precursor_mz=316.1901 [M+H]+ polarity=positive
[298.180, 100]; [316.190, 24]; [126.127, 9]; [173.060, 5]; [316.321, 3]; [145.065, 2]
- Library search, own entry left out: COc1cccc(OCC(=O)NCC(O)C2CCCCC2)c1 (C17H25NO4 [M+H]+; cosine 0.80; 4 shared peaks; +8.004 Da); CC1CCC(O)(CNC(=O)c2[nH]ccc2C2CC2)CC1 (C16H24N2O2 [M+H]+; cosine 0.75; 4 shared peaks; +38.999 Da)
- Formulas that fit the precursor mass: C19H25NO3 (-2.0 ppm), C10H27FN5O3P (-2.3 ppm), C12H22FN7O2 (+2.9 ppm); 11 CHNOPSFCl formulas within 5 ppm
- Neutral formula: C19H25NO3
- Elemental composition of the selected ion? C19H26NO3+
- Major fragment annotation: 298.180 C19H24NO2+; 173.060 C11H9O2+; 126.127 C8H16N+
- Compound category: Phenylpropanoic acids
- What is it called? Mitiglinide
- Best-matching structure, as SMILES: O=C(O)C(CC(=O)N1CC2CCCCC2C1)Cc1ccccc1
- Instrument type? Orbitrap ID-X
- Which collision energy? NCE 20%
